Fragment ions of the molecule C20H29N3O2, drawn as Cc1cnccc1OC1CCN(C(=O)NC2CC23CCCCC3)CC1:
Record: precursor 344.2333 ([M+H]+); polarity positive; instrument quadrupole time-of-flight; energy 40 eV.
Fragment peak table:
BEGIN PEAKS
  Masse 110.061 Int. 100
  Masse 109.102 Int. 2
  Masse 84.081 Int. 76
  Masse 82.066 Int. 2
  Masse 67.054 Int. 7
END PEAKS
CCS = 196.0
